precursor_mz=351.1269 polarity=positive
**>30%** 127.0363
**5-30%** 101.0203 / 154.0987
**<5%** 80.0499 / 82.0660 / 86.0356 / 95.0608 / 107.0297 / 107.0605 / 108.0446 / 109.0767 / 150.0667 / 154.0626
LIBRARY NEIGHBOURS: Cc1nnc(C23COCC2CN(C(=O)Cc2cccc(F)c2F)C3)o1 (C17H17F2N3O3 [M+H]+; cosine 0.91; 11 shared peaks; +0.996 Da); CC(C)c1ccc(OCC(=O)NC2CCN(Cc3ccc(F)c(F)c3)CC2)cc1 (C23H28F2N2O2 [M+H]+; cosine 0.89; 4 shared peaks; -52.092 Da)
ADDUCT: [M+H]+
CANDIDATE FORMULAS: C16H16F2N4O3 (+1.6 ppm), C20H24Cl2O (-2.3 ppm), C12H22ClF3N2O4 (-6.8 ppm), C13H26ClF2O4P (-8.3 ppm), C14H26Cl2F2O3 (-8.8 ppm); 93 CHNOPSFCl formulas within 10 ppm
FORMULA: C16H16F2N4O3
FRAGMENTS: 127.0363 C7H5F2+
SMILES: C1OCC2CN(C(=O)Cc3c(F)cccc3F)CC12c1nnc(N)o1
INSTRUMENT: Bruker timsTOF Pro 2
COLLISION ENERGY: 60 eV
CCS: 173.8
